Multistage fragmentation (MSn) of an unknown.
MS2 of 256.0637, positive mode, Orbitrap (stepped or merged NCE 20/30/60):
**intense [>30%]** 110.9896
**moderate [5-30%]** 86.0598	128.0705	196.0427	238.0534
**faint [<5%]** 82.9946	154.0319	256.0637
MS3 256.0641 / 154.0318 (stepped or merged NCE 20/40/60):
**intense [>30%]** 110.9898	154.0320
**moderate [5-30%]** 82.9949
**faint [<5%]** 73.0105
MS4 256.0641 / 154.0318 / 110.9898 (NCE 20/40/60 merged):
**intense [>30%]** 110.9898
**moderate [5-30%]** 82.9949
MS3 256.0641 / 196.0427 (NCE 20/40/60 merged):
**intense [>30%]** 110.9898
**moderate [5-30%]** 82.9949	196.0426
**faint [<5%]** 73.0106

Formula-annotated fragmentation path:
C11H14NO4S+, minus C4H6O3 gives C7H8NOS+, minus C2H5N gives C5H3OS+
C11H14NO4S+, minus C2H4O2 gives C9H10NO2S+
What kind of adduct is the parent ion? [M+H]+
Identify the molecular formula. C11H13NO4S
In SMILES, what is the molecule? O=C(O)CC1COCCN1C(=O)c1ccsc1
